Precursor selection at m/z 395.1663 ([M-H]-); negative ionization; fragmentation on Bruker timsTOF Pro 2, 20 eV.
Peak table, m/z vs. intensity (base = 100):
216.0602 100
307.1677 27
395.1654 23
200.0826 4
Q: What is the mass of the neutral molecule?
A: 396.1732
Q: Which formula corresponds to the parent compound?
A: C20H24N6OS
Q: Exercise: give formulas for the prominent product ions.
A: 216.0602 C11H10N3S-
Q: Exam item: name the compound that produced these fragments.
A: 2-[(5-cyclopropyl-1-phenyl-1H-1,2,4-triazol-3-yl)sulfanyl]-N-[1-(propan-2-yl)-1H-pyrazol-5-yl]propanamide
Q: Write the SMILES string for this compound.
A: CC(Sc1nc(C2CC2)n(-c2ccccc2)n1)C(=O)Nc1ccnn1C(C)C
